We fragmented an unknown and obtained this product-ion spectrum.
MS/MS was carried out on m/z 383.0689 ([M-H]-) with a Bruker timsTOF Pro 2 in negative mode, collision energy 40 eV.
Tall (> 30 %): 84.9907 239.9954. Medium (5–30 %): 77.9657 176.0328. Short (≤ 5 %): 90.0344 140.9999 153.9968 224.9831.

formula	C17H15F3N2O3S
smiles	O=S(=O)(NCCc1c[nH]c2ccccc12)c1ccccc1OC(F)(F)F
name	N-[2-(1H-indol-3-yl)ethyl]-2-(trifluoromethoxy)benzene-1-sulfonamide
